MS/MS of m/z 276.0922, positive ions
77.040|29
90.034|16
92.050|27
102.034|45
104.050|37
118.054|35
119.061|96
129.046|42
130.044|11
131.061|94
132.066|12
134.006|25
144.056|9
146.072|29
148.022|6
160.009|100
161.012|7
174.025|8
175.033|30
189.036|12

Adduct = [M+H]+
Formula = C12H13N5OS
Diagnostic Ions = 77.040 = phenyl
Smiles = CNC(=O)CSc1nnc2n(C)c3ccccc3n12
Instrument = Bruker timsTOF Pro 2
Collision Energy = 60 eV
Ccs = 157.5
